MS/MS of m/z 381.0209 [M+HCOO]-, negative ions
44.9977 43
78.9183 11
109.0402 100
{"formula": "C13H13BrN4O2", "precursor_ion": "C14H14BrN4O4-", "fragments": "109.0402 C5H5N2O-, 78.9183 Br-", "smiles": "c1(=O)ccc(C)nn1CCNC(=O)c1cncc(Br)c1", "instrument": "Orbitrap ID-X", "collision_energy": "60% (normalized)"}
